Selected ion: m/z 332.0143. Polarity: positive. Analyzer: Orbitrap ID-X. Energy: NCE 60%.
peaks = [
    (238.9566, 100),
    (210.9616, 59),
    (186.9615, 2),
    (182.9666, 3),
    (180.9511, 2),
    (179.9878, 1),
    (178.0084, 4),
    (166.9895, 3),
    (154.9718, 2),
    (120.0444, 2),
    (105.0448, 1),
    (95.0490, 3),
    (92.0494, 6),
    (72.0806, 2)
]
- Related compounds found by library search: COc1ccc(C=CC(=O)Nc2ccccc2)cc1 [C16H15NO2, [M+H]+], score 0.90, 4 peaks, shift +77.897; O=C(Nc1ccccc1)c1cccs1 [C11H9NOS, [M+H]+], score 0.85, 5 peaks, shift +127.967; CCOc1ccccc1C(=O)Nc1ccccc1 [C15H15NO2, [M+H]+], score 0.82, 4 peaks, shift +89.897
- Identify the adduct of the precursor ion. [M+H]+
- Possible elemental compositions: C16H10ClNO3S (+0.1 ppm), C13H5N3O8 (-1.9 ppm), C11H10ClF4NO2S (+4.0 ppm); 43 CHNOPSFCl formulas within 5 ppm
- Assigned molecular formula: C16H10ClNO3S
- Which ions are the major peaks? 238.9566 C10H4ClO3S+, 210.9616 C9H4ClO2S+, 92.0494 C6H6N+
- Best-matching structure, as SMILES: c1ccc(NC(=O)c2sc3cc4c(cc3c2Cl)OCO4)cc1
- State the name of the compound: 7-chloro-N-phenylthieno[2,3-f][1,3]benzodioxole-6-carboxamide
